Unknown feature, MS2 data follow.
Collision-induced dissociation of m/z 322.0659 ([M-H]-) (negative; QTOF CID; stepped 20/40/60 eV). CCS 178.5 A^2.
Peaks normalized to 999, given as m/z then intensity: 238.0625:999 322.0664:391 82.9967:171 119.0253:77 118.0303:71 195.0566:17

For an [M-H]- ion, the uncharged species has mass 322.0659 + 1.0073 = 323.0732 Da.
Taking C17H13N3O2S from the 74 candidates at 10 ppm (+1.0 ppm error, RDBE 13).
Can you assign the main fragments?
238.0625 C13H8N3O2-, loss of C4H4S
119.0253 C6H3N2O-, loss of C11H9NOS
118.0303 C7H4NO-, loss of C10H8N2OS
82.9967 C4H3S-, loss of C13H9N3O2
Annotation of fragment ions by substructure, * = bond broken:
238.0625 *C(=O)Nc1cccc(C(=O)Nc2cccnc2)c1
119.0253 *C(=O)Nc1cccnc1
82.9967 *c1cccs1
The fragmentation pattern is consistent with O=C(Nc1cccnc1)c1cccc(NC(=O)c2cccs2)c1, formula C17H13N3O2S.
